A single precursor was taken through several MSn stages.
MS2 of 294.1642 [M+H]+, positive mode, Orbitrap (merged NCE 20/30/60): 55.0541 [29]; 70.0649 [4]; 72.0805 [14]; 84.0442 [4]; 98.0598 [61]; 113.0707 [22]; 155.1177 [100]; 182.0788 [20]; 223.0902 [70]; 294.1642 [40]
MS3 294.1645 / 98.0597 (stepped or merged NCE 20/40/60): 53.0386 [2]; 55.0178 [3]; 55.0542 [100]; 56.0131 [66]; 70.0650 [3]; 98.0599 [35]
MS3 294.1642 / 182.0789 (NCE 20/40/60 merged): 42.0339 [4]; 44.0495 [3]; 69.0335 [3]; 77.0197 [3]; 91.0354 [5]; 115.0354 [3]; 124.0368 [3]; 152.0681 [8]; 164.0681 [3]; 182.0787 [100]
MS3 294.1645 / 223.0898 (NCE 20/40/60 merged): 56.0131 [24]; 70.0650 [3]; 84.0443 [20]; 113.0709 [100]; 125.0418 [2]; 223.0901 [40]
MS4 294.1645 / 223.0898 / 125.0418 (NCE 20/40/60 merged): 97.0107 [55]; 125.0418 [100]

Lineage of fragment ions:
C15H24N3OS+, minus C10H16N2S gives C5H8NO+
C15H24N3OS+, minus C4H9N gives C11H15N2OS+, minus C4H6N2O gives C7H9S+
formula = C15H23N3OS
smiles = CC(CNC(=O)N1CCCC1)N1CCc2sccc2C1
